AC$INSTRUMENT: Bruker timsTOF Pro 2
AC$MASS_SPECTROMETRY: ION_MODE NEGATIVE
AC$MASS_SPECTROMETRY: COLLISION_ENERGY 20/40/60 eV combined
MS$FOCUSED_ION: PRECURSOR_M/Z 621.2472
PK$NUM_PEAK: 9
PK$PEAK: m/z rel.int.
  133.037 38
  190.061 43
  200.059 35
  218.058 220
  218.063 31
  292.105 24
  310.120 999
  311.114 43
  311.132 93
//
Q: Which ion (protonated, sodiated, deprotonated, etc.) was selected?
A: [2M-H]-
Q: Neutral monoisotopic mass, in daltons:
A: 311.1270
Q: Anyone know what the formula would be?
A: C17H17N3O3
Q: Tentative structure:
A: c1c(C(=O)NCC(O)Cc2ccccc2)ccc2[nH]c(=O)[nH]c12
